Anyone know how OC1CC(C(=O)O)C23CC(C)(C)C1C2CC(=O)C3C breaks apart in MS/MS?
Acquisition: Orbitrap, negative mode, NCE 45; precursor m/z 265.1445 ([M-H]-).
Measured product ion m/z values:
Intense:
265.143 [C15H21O4-] 163.113 [C11H15O-] 57.034 [C3H5O-] 203.143 [C14H19O-] 165.128 [C11H17O-] 101.024 [C4H5O3-]
Moderate:
99.081 [C6H11O-] 221.154 [C14H21O2-] 147.081 [C10H11O-] 43.019 [C2H3O-] 191.144 [C13H19O-] 177.128 [C12H17O-] 109.066 [C7H9O-] 148.089 [C10H12O-] 219.138 [C14H19O2-] 205.122 [C13H17O2-]
